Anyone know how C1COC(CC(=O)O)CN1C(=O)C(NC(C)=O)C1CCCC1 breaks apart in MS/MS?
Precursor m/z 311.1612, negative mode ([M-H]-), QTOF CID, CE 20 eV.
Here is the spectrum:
BIG PEAKS [>30%]: 166.088 [C9H12NO2-], 184.098 [C9H14NO3-], 311.162 [C15H23N2O5-] | MID-SIZE PEAKS [5-30%]: 142.088 [C7H12NO2-], 144.067 [C6H10NO3-], 182.119 [C10H16NO2-], 227.139 [C11H19N2O3-] | SMALL PEAKS [<5%]: 84.046 [C4H6NO-], 209.130 [C11H17N2O2-], 225.160 [C12H21N2O2-]
Ion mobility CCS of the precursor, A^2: 175.1
